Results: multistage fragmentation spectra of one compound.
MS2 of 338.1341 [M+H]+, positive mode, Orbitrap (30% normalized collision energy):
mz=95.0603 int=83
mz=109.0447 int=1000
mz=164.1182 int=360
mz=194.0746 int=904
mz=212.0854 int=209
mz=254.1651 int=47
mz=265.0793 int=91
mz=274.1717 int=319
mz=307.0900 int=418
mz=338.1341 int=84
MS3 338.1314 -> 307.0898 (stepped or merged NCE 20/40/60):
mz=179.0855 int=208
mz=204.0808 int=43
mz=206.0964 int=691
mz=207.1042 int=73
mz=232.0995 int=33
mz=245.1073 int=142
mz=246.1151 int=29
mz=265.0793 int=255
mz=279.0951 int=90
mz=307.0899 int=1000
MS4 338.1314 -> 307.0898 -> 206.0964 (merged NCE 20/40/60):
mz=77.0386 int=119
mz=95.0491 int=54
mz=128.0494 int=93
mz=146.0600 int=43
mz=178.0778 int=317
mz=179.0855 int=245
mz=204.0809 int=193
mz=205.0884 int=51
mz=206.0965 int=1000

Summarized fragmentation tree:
C16H21FN3O2S+ -(CH5N)-> C15H16FN2O2S+
- Which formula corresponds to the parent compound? C16H20FN3O2S
- Translate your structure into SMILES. Cn1ccc(C2CCCN(S(=O)(=O)Cc3ccccc3F)C2)n1
